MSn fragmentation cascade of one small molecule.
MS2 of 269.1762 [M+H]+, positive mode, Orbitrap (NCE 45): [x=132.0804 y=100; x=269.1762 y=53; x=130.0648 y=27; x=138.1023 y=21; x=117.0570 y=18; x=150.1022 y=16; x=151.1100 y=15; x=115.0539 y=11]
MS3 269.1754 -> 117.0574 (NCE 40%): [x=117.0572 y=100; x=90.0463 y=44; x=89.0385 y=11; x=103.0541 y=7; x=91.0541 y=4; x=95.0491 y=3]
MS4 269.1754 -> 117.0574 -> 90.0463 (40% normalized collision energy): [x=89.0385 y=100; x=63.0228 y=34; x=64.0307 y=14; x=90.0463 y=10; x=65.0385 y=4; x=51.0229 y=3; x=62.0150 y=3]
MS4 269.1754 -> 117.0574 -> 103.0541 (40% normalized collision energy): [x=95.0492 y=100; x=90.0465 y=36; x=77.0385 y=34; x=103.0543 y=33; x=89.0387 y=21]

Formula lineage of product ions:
C16H21N4+ -(C8H14N3)-> C8H7N+ -(CHN)-> C7H6+
C16H21N4+ -(C8H14N3)-> C8H7N+ -(N)-> C8H7+
Q: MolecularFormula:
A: C16H20N4
Q: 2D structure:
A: CC(C)c1cc(N2CCCC2c2cccnc2)ncn1
